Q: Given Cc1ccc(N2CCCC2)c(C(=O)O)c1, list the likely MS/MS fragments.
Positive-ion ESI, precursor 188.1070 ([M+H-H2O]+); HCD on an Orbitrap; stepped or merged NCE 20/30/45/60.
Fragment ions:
m/z (Th): 65.0383; 78.0335; 91.0539; 96.0441; 115.0541; 128.0618; 130.0651; 143.0854; 153.0698; 154.0650; 155.0728; 168.0810; 170.0964; 188.1070
I(rel): 4; 4; 12; 3; 4; 18; 4; 6; 4; 35; 27; 4; 56; 100
annotation: -; -; C7H7+; -; C9H7+; C10H8+; C9H8N+; C11H11+; -; C11H8N+; C11H9N+; -; C12H12N+; C12H14NO+
